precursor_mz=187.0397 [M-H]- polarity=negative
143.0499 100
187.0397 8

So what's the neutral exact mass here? 188.0473
Elemental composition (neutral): C11H8O3
Composition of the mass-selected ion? C11H7O3-
Major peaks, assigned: 143.0499 C10H7O-
Class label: Naphthalenes / Naphthalenecarboxylic acids and derivatives
What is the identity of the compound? 1-Hydroxy-2-naphthoic acid
SMILES: c1cccc2c(O)c(C(=O)O)ccc12
MS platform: Orbitrap ID-X
Energy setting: 30% (normalized)
